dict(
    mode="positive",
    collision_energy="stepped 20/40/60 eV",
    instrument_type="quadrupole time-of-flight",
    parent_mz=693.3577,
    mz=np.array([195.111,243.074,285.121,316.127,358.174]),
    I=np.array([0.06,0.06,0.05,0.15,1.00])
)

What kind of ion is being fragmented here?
[2M+Na]+
Anyone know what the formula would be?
C17H25N3O4
Top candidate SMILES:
CNC(=O)CC1(O)CCCN(C(=O)c2cccnc2OC(C)C)C1
